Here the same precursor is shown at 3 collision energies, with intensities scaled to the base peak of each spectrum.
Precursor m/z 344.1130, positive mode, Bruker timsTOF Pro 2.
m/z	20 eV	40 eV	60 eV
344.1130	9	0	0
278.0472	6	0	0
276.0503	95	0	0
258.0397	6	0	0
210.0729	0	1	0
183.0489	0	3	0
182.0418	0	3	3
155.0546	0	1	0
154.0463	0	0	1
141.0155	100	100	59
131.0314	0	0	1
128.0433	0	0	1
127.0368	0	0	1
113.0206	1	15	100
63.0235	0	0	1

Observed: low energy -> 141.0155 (C7H3F2O+) base peak; high energy -> 113.0206 (C6H3F2+) base peak.
The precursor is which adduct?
[M+H]+
Formula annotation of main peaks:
276.0503 C11H12F2NO3S+, 141.0155 C7H3F2O+, 113.0206 C6H3F2+
Empirical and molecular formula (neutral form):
C16H19F2NO3S
Assigned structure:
O=C(c1cc(F)cc(F)c1)N(C1CCCC1)C1CCS(=O)(=O)C1
